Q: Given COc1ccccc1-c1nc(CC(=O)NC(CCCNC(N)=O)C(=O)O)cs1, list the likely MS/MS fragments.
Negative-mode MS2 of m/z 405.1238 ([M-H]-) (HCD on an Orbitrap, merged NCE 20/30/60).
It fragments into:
m/z        rel_int    label
================================
41.998     2          CNO-
131.081    100        C5H11N2O2-
157.061    2          C6H9N2O3-
174.087    37         C6H12N3O3-
362.115    25         C17H20N3O4S-
405.121    6          C18H21N4O5S-
